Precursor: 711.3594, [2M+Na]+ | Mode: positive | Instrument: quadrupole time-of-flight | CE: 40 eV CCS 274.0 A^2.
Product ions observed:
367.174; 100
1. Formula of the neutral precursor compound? C18H24N4O3
2. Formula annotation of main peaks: 367.174 C18H24N4NaO3+
